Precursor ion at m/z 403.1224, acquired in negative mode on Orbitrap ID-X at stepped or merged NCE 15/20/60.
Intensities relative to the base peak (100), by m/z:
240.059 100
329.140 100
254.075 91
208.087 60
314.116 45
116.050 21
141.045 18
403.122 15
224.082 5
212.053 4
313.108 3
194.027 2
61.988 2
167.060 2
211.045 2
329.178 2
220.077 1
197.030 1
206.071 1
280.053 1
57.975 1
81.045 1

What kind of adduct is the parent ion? [M-H]-. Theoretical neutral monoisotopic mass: 404.1307. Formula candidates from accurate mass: C13H26ClFN4O5S (+0.1 ppm), C15H23ClFN6O2P (+1.0 ppm), C22H20N4O2S (-2.5 ppm); 86 CHNOPSFCl formulas within 5 ppm. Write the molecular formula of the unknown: C22H20N4O2S. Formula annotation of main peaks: 254.075 C14H12N3S-, 240.059 C13H10N3S-, 208.087 C13H10N3-. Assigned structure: COc1ccc(NC(=O)CSc2cc(C)nc3c(-c4ccccc4)cnn23)cc1.
